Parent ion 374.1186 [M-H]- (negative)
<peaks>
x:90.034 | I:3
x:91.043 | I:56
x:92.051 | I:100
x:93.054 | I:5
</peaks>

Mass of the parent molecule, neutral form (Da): 375.1253
MolecularFormula: C18H21N3O4S
Determine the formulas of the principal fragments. 92.051 C6H6N-, 91.043 C6H5N-
Can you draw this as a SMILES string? COc1ncccc1C(=O)N1CCCC(S(=O)(=O)Nc2ccccc2)C1
Assigned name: 1-(2-methoxypyridine-3-carbonyl)-N-phenylpiperidine-3-sulfonamide
MS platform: Bruker timsTOF Pro 2
Which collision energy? 60 eV
Collision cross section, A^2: 184.1
